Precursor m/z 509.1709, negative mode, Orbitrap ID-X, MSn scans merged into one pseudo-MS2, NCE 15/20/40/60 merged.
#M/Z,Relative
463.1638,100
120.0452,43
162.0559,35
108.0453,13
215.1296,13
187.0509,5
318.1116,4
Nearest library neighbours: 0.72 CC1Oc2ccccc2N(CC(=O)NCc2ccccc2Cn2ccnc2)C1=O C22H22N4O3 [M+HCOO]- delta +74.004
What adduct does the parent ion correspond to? [M+HCOO]-
Assigned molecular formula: C24H25ClN6O2
What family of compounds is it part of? Piperazines
In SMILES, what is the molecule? N1(c2ccc(Nc3ncc(Cl)c(Oc4cccc(NC(=O)C=C)c4)n3)cc2)CCN(C)CC1
